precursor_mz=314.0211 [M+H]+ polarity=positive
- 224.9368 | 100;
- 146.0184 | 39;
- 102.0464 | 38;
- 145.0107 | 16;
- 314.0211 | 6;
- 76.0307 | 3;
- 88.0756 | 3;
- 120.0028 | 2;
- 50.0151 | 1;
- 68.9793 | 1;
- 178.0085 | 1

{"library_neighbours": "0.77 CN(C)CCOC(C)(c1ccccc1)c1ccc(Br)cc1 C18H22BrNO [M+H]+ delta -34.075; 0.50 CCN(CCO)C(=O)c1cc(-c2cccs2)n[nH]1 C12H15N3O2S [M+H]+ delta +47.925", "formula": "C13H16BrNOS", "fragments": "224.9368 C9H6BrS+; 146.0184 C9H6S+; 145.0107 C9H5S+", "smiles": "CCN(CCO)Cc1csc2c(Br)cccc12", "instrument": "Orbitrap ID-X, MSn scans merged into one pseudo-MS2", "collision_energy": "NCE 20/30/40/60 merged"}
